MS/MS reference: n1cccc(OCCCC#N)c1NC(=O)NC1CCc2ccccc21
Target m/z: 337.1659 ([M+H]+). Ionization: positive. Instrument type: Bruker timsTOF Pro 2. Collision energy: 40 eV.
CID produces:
- dominant, 30-100%: 117.0707, 137.0354, 204.0777
- intermediate, 5-30%: 111.0560, 115.0551, 178.0983, 221.1040
- minor, 0-5%: 91.0552, 94.0296, 110.0482
CCS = 184.1
